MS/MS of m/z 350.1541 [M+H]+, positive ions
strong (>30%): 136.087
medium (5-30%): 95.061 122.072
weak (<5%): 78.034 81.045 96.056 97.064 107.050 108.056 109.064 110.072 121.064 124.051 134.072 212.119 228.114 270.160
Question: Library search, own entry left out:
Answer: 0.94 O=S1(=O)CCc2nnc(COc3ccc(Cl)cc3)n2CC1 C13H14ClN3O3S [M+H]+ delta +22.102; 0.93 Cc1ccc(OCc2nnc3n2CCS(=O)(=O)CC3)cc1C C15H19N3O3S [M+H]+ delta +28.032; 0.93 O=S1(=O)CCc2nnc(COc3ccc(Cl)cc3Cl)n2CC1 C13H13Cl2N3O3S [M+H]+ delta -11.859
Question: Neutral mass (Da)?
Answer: 349.1460
Question: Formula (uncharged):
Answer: C17H23N3O3S
Question: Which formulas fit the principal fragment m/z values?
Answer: 136.087 C7H10N3+, 122.072 C6H8N3+, 110.072 C5H8N3+
Question: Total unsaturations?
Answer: 8
Question: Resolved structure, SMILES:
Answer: CC(C)(C)c1ccc(OCc2nnc3n2CCS(=O)(=O)CC3)cc1
Question: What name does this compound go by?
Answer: 3-[(4-tert-butylphenoxy)methyl]-5H,6H,8H,9H-7lambda6-[1,2,4]triazolo[4,3-d][1,4]thiazepine-7,7-dione
Question: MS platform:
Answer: Bruker timsTOF Pro 2
Question: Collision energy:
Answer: 60 eV
Question: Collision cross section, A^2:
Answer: 189.6
